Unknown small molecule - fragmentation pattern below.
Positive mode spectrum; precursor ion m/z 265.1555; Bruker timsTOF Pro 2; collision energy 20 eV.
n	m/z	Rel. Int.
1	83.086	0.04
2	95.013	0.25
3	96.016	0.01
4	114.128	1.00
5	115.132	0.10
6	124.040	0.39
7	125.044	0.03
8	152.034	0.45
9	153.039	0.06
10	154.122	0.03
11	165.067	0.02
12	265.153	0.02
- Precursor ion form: [M+H]+
- Mass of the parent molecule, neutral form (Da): 264.1474
- Calculated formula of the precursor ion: C14H21N2O3+
- Major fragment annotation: 152.034 C7H6NO3+, 124.040 C6H6NO2+, 114.128 C7H16N+, 95.013 C5H3O2+, 83.086 C6H11+
- Calculated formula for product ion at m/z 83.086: C6H11+
- Loss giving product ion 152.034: C7H15N
- Formula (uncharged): C14H20N2O3
- Unsaturation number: 6
- Please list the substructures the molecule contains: amide, furan
- SMILES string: CN(C(=O)CNC(=O)c1ccoc1)C1CCCCC1
